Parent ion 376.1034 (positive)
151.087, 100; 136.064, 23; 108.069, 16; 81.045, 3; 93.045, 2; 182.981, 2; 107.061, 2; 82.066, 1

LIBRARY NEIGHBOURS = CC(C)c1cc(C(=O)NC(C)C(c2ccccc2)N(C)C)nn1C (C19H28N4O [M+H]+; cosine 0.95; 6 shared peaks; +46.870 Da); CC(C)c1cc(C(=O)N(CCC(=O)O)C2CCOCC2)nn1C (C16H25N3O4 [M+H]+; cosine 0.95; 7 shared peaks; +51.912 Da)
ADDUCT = [M+H]+
FORMULA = C18H22BrN3O
SMILES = CC(C)c1cc(C(=O)N2CCCc3c(Br)cccc3C2)nn1C
NAME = 6-bromo-2-[1-methyl-5-(propan-2-yl)-1H-pyrazole-3-carbonyl]-2,3,4,5-tetrahydro-1H-2-benzazepine
INSTRUMENT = Bruker timsTOF Pro 2
COLLISION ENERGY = 60 eV
